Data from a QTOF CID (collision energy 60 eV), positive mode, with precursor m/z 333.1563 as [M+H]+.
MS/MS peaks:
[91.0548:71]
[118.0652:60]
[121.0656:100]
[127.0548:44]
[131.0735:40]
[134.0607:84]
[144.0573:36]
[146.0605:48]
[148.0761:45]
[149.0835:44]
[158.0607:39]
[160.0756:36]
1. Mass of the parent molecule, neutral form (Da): 332.1485
2. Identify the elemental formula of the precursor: C16H21N4O4+
3. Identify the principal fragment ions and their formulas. 146.0605 C9H8NO+, 134.0607 C8H8NO+, 121.0656 C8H9O+, 118.0652 C8H8N+, 91.0548 C7H7+
4. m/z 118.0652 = C8H8N+
5. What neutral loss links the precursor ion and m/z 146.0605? C7H13N3O3
6. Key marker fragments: 91.0548 = benzyl/tropylium
7. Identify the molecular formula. C16H20N4O4
8. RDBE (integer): 9
9. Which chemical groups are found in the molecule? methoxy, urea, benzene ring, morpholine
10. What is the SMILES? COc1cccc(C2CN(C(=O)NCc3nonc3C)CCO2)c1
11. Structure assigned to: 2-(3-methoxyphenyl)-N-[(4-methyl-1,2,5-oxadiazol-3-yl)methyl]morpholine-4-carboxamide
